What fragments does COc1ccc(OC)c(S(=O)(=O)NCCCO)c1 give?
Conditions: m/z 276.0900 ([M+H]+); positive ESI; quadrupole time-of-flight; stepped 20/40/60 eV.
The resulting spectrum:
77.039	100	C6H5+
79.054	14	C6H7+
92.026	57	C6H4O+
94.041	19	C6H6O+
107.049	43	C7H7O+
109.065	58	C7H9O+
125.060	10	C7H9O2+
137.060	61	C8H9O2+
153.055	12
201.022	43	C8H9O4S+
230.049	14	C9H12NO4S+
258.080	14	C11H16NO4S+
